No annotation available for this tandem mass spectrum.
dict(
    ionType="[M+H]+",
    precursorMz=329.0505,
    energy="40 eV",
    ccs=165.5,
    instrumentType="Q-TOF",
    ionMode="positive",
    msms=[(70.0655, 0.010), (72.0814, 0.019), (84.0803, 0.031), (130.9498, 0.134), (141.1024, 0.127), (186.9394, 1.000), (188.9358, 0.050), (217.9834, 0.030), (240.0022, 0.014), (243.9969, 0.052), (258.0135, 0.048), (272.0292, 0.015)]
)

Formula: C13H17BrN2O3. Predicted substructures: amide; lactam; furan; aryl bromide. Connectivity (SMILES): CCN1CCCN(C(=O)c2cc(C)c(Br)o2)CC1=O.
